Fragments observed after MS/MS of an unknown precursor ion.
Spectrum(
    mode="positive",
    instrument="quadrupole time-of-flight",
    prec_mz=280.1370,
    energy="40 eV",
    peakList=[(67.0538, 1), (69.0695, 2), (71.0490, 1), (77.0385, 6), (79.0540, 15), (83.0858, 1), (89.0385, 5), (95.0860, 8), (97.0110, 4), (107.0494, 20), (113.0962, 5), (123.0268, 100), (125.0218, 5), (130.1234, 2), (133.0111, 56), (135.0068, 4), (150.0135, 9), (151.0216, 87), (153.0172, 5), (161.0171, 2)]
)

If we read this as [M+H]+, the neutral should be 280.1370 - 1.0073 = 279.1297 Da.
Even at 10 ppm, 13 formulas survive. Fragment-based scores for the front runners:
C15H21NO2S +1.5 ppm, 95%
C10H22ClN5S +4.6 ppm, 43%
C8H18FN7OS +7.0 ppm, 51%
On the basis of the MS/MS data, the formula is C15H21NO2S (+1.5 ppm; 6 rings and double bonds).
MS2 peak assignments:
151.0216 C8H7OS+, loss of C7H15NO
150.0135 C8H6OS+, loss of C7H16NO
133.0111 C8H5S+, loss of C7H17NO2
123.0268 C7H7S+, loss of C8H15NO2
107.0494 C7H7O+, loss of C8H15NOS
95.0860 C7H11+, loss of C8H11NO2S
79.0540 C6H7+, loss of C9H15NO2S
Rough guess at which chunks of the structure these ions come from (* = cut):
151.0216 *C(=O)C1CC1c1ccsc1
150.0135 *C(=O)C1CC1c1ccsc1
123.0268 *C1CC1c1ccsc1
Hence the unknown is CC(NC(=O)C1CC1c1ccsc1)C1CCOCC1, corresponding to C15H21NO2S.
